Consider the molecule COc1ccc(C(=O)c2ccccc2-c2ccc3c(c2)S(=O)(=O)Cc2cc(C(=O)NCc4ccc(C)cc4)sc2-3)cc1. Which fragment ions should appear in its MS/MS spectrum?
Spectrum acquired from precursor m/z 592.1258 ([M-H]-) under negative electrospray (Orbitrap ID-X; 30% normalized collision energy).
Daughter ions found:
major (30-100%): 445.0559
moderate (5-30%): 206.1186,245.0556,381.0937,528.1616,592.1239
